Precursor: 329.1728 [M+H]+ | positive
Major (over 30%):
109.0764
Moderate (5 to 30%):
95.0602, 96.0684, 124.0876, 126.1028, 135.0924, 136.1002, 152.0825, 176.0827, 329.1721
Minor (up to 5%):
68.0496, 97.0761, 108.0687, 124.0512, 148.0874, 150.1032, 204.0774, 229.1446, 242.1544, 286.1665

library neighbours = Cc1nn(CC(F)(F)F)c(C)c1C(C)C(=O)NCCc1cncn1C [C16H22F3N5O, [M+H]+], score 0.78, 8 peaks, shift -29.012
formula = C16H20N6O2
precursor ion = C16H21N6O2+
fragments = 204.0774 C10H10N3O2+; 176.0827 C9H10N3O+; 152.0825 C7H10N3O+; 126.1028 C6H12N3+; 124.0876 C6H10N3+; 109.0764 C6H9N2+; 96.0684 C5H8N2+; 95.0602 C5H7N2+
name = 2-{5,7-dimethyl-2-oxo-1H,2H-pyrazolo[1,5-a]pyrimidin-6-yl}-N-[2-(1-methyl-1H-imidazol-5-yl)ethyl]acetamide
smiles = Cc1nc2cc(=O)[nH]n2c(C)c1CC(=O)NCCc1cncn1C
instrument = Bruker timsTOF Pro 2
collision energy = 40 eV
ccs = 167.1
